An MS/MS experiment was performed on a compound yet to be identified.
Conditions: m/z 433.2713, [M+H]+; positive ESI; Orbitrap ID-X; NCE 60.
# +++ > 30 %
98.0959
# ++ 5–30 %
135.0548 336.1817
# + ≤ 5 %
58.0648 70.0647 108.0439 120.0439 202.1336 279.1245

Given [M+H]+, one obtains M = 433.2713 - 1.0073 = 432.2640 Da.
Against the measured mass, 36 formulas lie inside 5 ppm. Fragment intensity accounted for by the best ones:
C25H32N6O +0.6 ppm, 100%
C17H36N8O3S +2.1 ppm, 97%
C24H36N2O5 +3.7 ppm, 97%
The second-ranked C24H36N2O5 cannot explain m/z 202.1336, whereas C25H32N6O assigns it as C12H16N3+.
Of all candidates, C25H32N6O explains the product ions best (+0.6 ppm, RDBE 13).
Candidate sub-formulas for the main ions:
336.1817 C19H22N5O+, loss of C6H11N
98.0959 C6H12N+, loss of C19H21N5O
Bond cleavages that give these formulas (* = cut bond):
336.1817 *Oc1cnccc1-c1cnn(-c2ccc(N3CCN(C)CC3)cc2)c1
98.0959 *CC1CCNCC1
Conclusion: MELK-8a, C25H32N6O, c1(-n2cc(-c3ccncc3OCC3CCNCC3)cn2)ccc(N2CCN(C)CC2)cc1.
